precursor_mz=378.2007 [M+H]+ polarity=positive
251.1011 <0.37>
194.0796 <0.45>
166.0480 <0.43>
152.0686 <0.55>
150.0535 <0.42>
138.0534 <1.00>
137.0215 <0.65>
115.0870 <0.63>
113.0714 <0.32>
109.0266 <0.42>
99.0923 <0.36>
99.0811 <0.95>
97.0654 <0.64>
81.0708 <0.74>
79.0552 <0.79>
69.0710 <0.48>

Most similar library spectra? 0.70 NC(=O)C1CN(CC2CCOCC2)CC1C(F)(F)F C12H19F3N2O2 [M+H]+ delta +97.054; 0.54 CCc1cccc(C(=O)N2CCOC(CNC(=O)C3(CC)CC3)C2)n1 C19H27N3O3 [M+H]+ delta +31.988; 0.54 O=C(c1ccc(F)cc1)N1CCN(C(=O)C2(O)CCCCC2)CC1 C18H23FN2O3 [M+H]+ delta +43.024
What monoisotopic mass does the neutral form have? 377.1926
Deduce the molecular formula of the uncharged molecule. C17H26F3N3O3
Major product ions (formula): 138.0534 C5H7F3N+; 137.0215 C5H4F3O+; 99.0811 C6H11O+; 97.0654 C6H9O+; 81.0708 C6H9+
SMILES: C1CN(C)C(=O)CN1C(=O)C1CN(CC2CCOCC2)CC1C(F)(F)F
MS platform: Bruker timsTOF Pro 2
Which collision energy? 60 eV
Collision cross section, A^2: 188.7
